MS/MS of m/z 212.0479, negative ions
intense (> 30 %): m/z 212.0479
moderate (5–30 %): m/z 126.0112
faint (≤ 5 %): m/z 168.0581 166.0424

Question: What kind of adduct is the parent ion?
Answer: [M-H]-
Question: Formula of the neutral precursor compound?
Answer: C10H12ClNO2
Question: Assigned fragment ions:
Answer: 168.0581 C9H11ClN-; 126.0112 C6H5ClN-
Question: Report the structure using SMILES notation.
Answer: c1(NC(C)(C)C(=O)O)ccc(Cl)cc1
Question: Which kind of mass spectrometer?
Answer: Orbitrap ID-X
Question: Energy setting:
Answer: 20% (normalized)
